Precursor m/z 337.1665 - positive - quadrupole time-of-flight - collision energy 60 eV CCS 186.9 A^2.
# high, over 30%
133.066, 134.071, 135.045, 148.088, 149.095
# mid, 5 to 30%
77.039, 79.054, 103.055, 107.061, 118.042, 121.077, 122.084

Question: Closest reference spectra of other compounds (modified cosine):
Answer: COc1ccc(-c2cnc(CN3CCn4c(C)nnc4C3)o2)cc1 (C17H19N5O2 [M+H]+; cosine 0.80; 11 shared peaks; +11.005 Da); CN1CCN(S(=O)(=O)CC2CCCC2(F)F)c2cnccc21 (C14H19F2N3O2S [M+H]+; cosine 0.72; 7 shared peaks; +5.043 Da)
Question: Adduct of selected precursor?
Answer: [M+H]+
Question: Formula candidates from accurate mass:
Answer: C19H20N4O2 (+1.8 ppm), C12H25FN6S2 (+7.8 ppm), C16H21F5N2 (-9.7 ppm); 44 CHNOPSFCl formulas within 10 ppm
Question: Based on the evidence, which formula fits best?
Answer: C19H20N4O2
Question: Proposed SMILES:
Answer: COc1ccc(-c2cnc(CN3CCc4cnc(C)nc4C3)o2)cc1
